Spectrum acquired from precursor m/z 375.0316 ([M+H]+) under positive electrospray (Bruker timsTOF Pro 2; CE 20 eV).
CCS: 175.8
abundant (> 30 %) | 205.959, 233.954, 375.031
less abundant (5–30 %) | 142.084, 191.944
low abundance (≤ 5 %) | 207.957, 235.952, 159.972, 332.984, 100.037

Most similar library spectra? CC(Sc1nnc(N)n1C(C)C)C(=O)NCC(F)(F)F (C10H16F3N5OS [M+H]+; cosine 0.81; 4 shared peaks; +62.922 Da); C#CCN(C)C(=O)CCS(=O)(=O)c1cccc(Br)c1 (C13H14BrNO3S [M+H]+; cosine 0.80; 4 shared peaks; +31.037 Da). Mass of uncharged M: 374.0234. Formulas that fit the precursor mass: C13H15Cl2F3N2OS (+2.4 ppm), C10H19Cl2F3N2OS2 (-6.6 ppm), C11H13F3N2O5S2 (+6.8 ppm), C14H12F2N2O4S2 (+9.8 ppm); 202 CHNOPSFCl formulas within 10 ppm. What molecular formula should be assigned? C13H15Cl2F3N2OS. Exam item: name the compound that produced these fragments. 2-{[(3,5-dichloropyridin-2-yl)methyl]sulfanyl}-N-(propan-2-yl)-N-(2,2,2-trifluoroethyl)acetamide. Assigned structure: CC(C)N(CC(F)(F)F)C(=O)CSCc1ncc(Cl)cc1Cl.
